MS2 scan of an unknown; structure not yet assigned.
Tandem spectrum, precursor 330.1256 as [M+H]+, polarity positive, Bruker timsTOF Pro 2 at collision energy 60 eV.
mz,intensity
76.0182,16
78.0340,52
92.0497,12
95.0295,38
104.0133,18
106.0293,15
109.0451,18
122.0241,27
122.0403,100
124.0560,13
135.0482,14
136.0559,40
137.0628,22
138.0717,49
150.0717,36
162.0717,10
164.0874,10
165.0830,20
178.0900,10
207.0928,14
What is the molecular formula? C17H16FN3O3. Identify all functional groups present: carboxylic acid, amide, aniline nitrogen, benzene ring, pyridine, piperazine, aryl fluoride. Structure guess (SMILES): O=C(O)c1ccc(C(=O)N2CCN(c3cccc(F)c3)CC2)cn1. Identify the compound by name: 5-[4-(3-fluorophenyl)piperazine-1-carbonyl]pyridine-2-carboxylic acid.
